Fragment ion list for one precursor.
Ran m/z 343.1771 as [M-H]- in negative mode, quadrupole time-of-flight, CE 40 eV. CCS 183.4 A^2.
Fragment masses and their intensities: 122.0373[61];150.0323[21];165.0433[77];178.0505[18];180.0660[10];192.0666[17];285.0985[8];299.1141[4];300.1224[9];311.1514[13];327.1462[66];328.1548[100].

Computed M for [M-H]-: 343.1771 + 1.0073 = 344.1844
Searched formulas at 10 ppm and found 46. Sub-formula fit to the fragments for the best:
C13H25ClN8O +1.1 ppm, 100%
C18H24N4O3 -1.3 ppm, 100%
C11H24N10OS -3.3 ppm, 100%
C11H30ClN6O2P -3.7 ppm, 100%
C16H29N2O4P -6.2 ppm, 98%
Parsimony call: C18H24N4O3 (-1.3 ppm, RDBE 9) beats C13H25ClN8O, which covers the fragments equally but needs more heteroatom kinds.
Fragment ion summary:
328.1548 C17H20N4O3-, loss of a methyl radical (CH3)
327.1462 C17H19N4O3-, loss of CH4
311.1514 C17H19N4O2-, loss of methanol (CH4O)
192.0666 C10H10NO3-, loss of C8H13N3
180.0660 C9H10NO3-, loss of C9H13N3
178.0505 C9H8NO3-, loss of C9H15N3
122.0373 C5H4N3O-, loss of C13H19NO2
Matched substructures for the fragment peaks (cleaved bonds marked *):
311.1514 *c1cc(C)cc(C(=O)NCCc2nnc3n2CCCCC3)c1O
192.0666 *CNC(=O)c1cc(C)cc(OC)c1O
180.0660 *NC(=O)c1cc(C)cc(OC)c1O
178.0505 *NC(=O)c1cc(C)cc(OC)c1O
The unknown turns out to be 2-hydroxy-3-methoxy-5-methyl-N-(2-{5H,6H,7H,8H,9H-[1,2,4]triazolo[4,3-a]azepin-3-yl}ethyl)benzamide; its formula is C18H24N4O3 and its SMILES is COc1cc(C)cc(C(=O)NCCc2nnc3n2CCCCC3)c1O.
